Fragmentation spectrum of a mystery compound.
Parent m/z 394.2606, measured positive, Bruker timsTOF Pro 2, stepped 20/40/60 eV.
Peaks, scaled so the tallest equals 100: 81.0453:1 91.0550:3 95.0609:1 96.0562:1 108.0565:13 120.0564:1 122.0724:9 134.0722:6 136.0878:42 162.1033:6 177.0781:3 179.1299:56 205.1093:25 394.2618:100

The [M+H]+ assignment implies a neutral mass of 394.2606 - 1.0073 = 393.2533 Da.
10 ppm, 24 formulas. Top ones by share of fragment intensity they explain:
C23H31N5O +1.2 ppm, 100%
C20H32FN5O2 -1.7 ppm, 100%
C21H36N3O2P -3.0 ppm, 100%
Equal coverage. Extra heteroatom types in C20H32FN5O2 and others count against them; C23H31N5O stands (+1.2 ppm, RDBE 11).
Formulas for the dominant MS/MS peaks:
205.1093 C10H13N4O+, loss of C13H19N
179.1299 C9H15N4+, loss of C14H17NO
162.1033 C9H12N3+, loss of C14H20N2O
136.0878 C7H10N3+, loss of C16H22N2O
134.0722 C7H8N3+, loss of C16H24N2O
122.0724 C6H8N3+, loss of C17H24N2O
108.0565 C5H6N3+, loss of C18H26N2O
Cleaved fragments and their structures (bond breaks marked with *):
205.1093 *C(=O)N1CCCN(c2cccnn2)CC1
179.1299 *N1CCCN(c2cccnn2)CC1
162.1033 *CCCN(CC*)c1cccnn1
ID: O=C(NCC1(Cc2ccccc2)CCCC1)N1CCCN(c2cccnn2)CC1  FORMULA: C23H31N5O
